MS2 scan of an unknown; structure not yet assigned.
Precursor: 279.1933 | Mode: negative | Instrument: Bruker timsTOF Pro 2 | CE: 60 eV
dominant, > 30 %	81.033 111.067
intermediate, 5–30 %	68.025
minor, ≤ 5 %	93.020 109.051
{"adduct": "[M-H]-", "neutral_mass": "280.2012", "precursor_ion": "C13H23N6O-", "fragments": "111.067 C4H7N4-; 81.033 C5H5O-; 68.025 C2H2N3-", "formula": "C13H24N6O", "rdbe": "5", "groups": "tertiary amine; urea; piperidine", "smiles": "CCN1CCCCC1CNC(=O)N(C)Cc1nnc[nH]1"}
